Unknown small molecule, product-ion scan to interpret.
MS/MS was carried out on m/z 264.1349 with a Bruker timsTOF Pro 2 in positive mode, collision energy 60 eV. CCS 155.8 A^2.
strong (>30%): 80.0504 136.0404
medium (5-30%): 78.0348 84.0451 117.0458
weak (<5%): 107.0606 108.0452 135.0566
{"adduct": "[M+H]+", "formula": "C13H17N3O3", "groups": "amide; lactam; phenol; pyridine", "smiles": "Cc1ccnc(O)c1C(=O)NC1CCNC(=O)CC1", "name": "2-hydroxy-4-methyl-N-(7-oxoazepan-4-yl)pyridine-3-carboxamide"}
